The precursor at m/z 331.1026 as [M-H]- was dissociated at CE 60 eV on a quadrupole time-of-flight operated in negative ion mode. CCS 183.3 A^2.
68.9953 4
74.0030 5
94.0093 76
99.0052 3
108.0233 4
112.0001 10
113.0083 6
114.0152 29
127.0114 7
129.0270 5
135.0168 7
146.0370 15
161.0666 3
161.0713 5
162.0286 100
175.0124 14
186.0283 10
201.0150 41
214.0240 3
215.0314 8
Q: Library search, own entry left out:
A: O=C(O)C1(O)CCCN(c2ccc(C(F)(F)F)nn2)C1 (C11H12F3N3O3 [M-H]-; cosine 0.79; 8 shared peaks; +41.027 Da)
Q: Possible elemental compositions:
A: C13H15F3N4O3 (+0.8 ppm), C11H20F3N2O4P (-4.2 ppm), C13H21ClN4O2S (+7.5 ppm); 71 CHNOPSFCl formulas within 10 ppm
Q: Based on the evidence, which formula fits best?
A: C13H15F3N4O3
Q: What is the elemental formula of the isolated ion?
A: C13H14F3N4O3-
Q: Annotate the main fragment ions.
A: 186.0283 C7H3F3N3-; 162.0286 C5H3F3N3-; 161.0713 C9H9N2O-; 129.0270 C5H3F2N2-; 127.0114 C5HF2N2-; 114.0152 C5H2F2N-; 112.0001 C5F2N-; 68.9953 CF3-
Q: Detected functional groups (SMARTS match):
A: carboxylic acid, lactam, trifluoromethyl
Q: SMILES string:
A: O=C(O)CN1CCCCC(Nc2ccc(C(F)(F)F)nn2)C1=O
Q: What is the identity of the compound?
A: 2-(2-oxo-3-{[6-(trifluoromethyl)pyridazin-3-yl]amino}azepan-1-yl)acetic acid
